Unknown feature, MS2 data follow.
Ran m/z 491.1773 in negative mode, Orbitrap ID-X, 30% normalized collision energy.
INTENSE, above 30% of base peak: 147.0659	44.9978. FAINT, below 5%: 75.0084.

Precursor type [M+HCOO]-; M(neutral) = 491.1773 - 44.9982 = 446.1791 Da.
Mass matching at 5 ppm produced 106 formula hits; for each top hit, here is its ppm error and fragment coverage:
C20H30O11 +0.6 ppm, 100%
C21H34O6S2 -1.3 ppm, 100%
C17H31FO12 -1.9 ppm, 100%
Result: C20H30O11 (+0.6 ppm, RDBE 6). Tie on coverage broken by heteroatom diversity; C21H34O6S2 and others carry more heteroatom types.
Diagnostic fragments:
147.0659 C6H11O4-, loss of C15H20O9
75.0084 C2H3O3-, loss of C19H28O10
44.9978 CHO2-, loss of C20H30O11
These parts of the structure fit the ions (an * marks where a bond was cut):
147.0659 *OC(=O)C(O)C(C)(O)CC
75.0084 *OC(=O)C(*)O
Our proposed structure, CCC(C)(O)C(O)C(=O)OCc1ccc(OC2OC(CO)C(O)C(O)C2O)c(OC)c1, matches the formula C20H30O11.
Is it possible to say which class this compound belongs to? Benzene and substituted derivatives
